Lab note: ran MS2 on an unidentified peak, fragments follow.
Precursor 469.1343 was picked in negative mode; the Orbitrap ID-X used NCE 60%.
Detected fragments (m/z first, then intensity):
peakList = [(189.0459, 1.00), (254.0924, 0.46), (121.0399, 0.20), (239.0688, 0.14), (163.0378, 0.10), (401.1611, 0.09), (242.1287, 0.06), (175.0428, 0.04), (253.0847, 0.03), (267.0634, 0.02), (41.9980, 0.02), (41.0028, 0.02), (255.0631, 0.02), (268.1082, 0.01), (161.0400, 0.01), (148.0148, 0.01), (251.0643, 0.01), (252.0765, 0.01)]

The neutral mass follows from [M-H]- as 469.1343 + 1.0073 = 470.1416 Da.
Of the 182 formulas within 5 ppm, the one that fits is C23H23FN4O4S (-1.8 ppm, RDBE 14).
The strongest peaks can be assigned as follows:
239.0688 C13H9N3O2-, loss of C10H13FNO2S
163.0378 C7H5N3O2-, loss of C16H17FNO2S
121.0399 C6H5N2O-, loss of C17H17FN2O3S
Structural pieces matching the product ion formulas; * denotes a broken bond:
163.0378 *C(=O)NCCn1nc(*)ccc1=O
121.0399 *CCn1nc(*)ccc1=O
Assigned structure O=C(NCCn1nc(-c2ccc(F)cc2)ccc1=O)c1ccc(S(=O)(=O)N2CCCC2)cc1; molecular formula C23H23FN4O4S.
